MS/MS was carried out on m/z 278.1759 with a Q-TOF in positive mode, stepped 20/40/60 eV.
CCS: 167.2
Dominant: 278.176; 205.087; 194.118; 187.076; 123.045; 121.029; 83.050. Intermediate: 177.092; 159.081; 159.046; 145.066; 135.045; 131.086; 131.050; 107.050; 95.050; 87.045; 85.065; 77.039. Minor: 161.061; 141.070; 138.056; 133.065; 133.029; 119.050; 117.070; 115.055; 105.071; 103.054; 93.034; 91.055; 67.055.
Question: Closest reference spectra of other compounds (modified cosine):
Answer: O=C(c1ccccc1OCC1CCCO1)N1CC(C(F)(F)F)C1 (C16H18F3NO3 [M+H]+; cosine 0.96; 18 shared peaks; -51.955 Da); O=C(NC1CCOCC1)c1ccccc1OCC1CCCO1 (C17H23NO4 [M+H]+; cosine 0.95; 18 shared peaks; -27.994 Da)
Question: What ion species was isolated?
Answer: [M+H]+
Question: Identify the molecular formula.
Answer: C16H23NO3
Question: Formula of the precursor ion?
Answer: C16H24NO3+
Question: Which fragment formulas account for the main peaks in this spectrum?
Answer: 205.087 C12H13O3+; 194.118 C11H16NO2+; 187.076 C12H11O2+; 123.045 C7H7O2+; 121.029 C7H5O2+; 87.045 C4H7O2+; 85.065 C5H9O+; 83.050 C5H7O+
Question: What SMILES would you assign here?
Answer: O1CCCC1COc1ccccc1C(=O)NCC(C)C
